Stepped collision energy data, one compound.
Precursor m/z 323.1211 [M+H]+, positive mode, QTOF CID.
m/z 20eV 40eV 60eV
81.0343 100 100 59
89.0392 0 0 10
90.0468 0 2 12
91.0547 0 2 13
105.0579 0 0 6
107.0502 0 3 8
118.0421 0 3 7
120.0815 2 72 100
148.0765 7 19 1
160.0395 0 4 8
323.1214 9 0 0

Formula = C16H16F2N2O3
Smiles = CNC(=O)c1ccc(CN(Cc2ccco2)C(=O)C(F)F)cc1
